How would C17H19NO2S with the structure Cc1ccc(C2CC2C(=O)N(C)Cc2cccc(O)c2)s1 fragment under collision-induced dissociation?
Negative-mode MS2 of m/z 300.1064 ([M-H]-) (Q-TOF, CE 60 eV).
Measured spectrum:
faint [below 5%]: m/z 136.078
moderate [5-30%]: m/z 92.028	96.004	109.012	120.045	122.019	134.061	135.027	144.045	145.053	146.025	158.023	159.032	160.040	174.056
intense [above 30% of base peak]: m/z 97.012	106.043	107.051	118.029	137.043
